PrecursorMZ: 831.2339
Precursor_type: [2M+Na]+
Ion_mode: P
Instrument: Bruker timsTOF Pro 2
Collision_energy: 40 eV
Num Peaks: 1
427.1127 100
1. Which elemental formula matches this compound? C20H24N2O3S2
